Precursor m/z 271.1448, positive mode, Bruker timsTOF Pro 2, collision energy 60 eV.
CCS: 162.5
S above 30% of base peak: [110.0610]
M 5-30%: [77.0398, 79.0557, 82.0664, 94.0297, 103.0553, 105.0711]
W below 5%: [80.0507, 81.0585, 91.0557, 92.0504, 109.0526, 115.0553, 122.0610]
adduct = [M+H]+
formula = C16H18N2O2
smiles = Cc1ccc(OCC(=O)NC(C)c2ccccc2)cn1
